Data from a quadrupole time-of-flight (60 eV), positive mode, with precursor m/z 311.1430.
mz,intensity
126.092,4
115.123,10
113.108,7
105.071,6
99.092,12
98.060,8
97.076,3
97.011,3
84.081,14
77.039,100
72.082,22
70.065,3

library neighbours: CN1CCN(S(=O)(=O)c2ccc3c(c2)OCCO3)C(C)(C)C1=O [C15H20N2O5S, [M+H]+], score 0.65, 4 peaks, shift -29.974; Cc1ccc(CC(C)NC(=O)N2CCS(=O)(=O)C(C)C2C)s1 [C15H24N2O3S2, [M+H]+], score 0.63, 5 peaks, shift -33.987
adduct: [M+H]+
candidate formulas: C15H22N2O3S (+2.0 ppm), C18H18F4 (+4.1 ppm), C10H23ClN6OS (+4.7 ppm), C17H23ClO3 (+6.9 ppm), C10H20F2N6OS (-9.7 ppm); 37 CHNOPSFCl formulas within 10 ppm
formula: C15H22N2O3S
fragments: 115.123 C6H15N2+; 99.092 C5H11N2+; 84.081 C5H10N+; 77.039 C6H5+; 72.082 C4H10N+
smiles: CCN1CCN(C(=O)C(C)S(=O)(=O)c2ccccc2)CC1
